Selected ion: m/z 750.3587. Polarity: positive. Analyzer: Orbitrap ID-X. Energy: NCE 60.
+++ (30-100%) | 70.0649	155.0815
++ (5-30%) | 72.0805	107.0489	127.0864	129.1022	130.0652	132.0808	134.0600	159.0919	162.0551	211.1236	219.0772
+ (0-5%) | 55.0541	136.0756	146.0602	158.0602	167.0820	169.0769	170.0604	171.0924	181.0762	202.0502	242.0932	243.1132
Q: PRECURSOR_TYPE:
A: [M+NH4]+
Q: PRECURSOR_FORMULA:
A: C36H48N9O9+
Q: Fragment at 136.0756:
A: C8H10NO+
Q: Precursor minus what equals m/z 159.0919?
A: C26H37N7O9
Q: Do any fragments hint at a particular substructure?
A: 159.0919 = tryptophan immonium, 136.0756 = tyrosine immonium, 130.0652 = indolylmethyl (quinolinium), 72.0805 = valine immonium
Q: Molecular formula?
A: C36H44N8O9
Q: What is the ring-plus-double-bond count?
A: 19
Q: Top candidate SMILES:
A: C1(=O)NCC(=O)NC(C(C)C)C(=O)NCC(=O)NC(C(O)c2ccc(O)cc2)C(=O)NCC(=O)NC(Cc2c[nH]c3ccccc23)C(=O)N2CCCC12
